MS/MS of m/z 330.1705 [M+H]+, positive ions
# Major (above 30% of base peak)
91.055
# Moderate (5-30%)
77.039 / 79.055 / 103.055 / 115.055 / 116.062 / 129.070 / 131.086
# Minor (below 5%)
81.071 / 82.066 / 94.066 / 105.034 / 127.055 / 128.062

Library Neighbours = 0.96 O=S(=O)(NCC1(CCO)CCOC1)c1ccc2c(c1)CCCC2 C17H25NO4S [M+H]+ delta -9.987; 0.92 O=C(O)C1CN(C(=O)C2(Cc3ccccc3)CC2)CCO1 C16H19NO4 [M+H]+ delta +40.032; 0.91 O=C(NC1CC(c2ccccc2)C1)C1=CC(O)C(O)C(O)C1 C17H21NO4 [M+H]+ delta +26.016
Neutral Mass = 329.1627
Candidate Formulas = C12H23N7O2S (-0.5 ppm), C12H29ClN3O3P (-0.9 ppm), C19H23NO4 (+1.6 ppm), C14H29F2NOS2 (-8.0 ppm); 36 CHNOPSFCl formulas within 10 ppm
Formula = C19H23NO4
Precursor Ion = C19H24NO4+
Smiles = O=C(N1CC2COCCC2(C(=O)O)C1)C1(Cc2ccccc2)CC1
Instrument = Bruker timsTOF Pro 2
Collision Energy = 60 eV
Ccs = 174.7
